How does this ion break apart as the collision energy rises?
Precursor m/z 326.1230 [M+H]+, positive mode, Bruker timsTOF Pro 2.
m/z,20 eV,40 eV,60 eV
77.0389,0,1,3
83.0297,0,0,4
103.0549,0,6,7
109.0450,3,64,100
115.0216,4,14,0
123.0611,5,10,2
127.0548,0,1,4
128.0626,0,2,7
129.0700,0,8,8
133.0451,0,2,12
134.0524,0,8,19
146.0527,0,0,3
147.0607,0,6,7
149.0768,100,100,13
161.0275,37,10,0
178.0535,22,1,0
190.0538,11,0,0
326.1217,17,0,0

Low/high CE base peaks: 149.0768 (C10H10F+) / 109.0450 (C7H6F+).
1. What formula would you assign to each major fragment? 190.0538 C7H12NO3S+, 178.0535 C6H12NO3S+, 161.0275 C6H9O3S+, 149.0768 C10H10F+, 134.0524 C9H7F+, 133.0451 C9H6F+, 123.0611 C8H8F+, 115.0216 C5H7OS+
2. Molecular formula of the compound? C16H20FNO3S
3. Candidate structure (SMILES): CC1(c2cccc(F)c2)CC1NC(=O)C1(C)CCCS1(=O)=O
4. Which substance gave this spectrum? N-[2-(3-fluorophenyl)-2-methylcyclopropyl]-2-methyl-1,1-dioxo-1lambda6-thiolane-2-carboxamide
